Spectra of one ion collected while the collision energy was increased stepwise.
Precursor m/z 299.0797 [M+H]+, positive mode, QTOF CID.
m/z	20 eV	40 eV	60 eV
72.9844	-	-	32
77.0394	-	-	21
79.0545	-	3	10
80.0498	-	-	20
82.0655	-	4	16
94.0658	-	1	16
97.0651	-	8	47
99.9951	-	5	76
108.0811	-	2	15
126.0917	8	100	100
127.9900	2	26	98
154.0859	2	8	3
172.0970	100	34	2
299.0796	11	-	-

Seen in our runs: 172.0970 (C8H14NO3+) tops the low-energy scan, 126.0917 (C7H12NO+) tops the high-energy scan.
1. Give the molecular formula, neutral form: C13H15ClN2O4
2. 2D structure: C1N(C(=O)c2cc(Cl)c[nH]2)CC2COCCC12C(=O)O
